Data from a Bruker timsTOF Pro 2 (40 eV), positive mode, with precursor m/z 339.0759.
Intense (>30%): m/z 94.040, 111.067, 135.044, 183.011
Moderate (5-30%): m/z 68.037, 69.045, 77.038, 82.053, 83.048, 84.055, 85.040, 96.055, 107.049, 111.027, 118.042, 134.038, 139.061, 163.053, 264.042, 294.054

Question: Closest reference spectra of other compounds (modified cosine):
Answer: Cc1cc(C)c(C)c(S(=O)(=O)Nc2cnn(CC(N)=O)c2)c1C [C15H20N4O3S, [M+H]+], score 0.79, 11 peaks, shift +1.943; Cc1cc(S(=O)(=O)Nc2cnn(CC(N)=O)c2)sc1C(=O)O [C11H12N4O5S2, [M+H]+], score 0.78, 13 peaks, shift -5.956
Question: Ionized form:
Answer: [M+H]+
Question: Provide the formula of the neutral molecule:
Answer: C13H14N4O5S
Question: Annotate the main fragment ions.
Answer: 135.044 C8H7O2+; 111.067 C4H7N4+; 94.040 C4H4N3+
Question: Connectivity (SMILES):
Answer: Cc1cc(C(=O)O)ccc1S(=O)(=O)Nc1cnn(CC(N)=O)c1
